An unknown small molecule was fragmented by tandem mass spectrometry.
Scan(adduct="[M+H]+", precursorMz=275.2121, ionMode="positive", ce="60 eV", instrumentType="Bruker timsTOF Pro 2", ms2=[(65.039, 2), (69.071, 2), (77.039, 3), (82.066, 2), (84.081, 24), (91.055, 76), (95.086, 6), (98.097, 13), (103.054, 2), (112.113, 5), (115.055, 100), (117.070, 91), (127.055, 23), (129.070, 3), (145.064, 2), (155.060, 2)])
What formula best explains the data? C17H26N2O
Structure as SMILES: CC1CCCN(C(=O)CCC(N)c2ccccc2)C1C
